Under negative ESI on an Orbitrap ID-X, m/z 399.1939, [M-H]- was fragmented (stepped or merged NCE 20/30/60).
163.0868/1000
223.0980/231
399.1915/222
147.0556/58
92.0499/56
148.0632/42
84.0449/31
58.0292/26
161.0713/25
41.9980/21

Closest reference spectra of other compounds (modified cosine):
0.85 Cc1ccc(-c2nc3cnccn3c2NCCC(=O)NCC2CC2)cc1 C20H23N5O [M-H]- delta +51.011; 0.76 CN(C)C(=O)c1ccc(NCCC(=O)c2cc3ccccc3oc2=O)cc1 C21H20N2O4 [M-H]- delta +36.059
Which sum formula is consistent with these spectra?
C23H24N6O
Calculated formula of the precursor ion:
C23H23N6O-
Propose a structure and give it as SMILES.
Cc1ccc(-c2nc3cnccn3c2NCCC(=O)NC(C)c2ccccn2)cc1
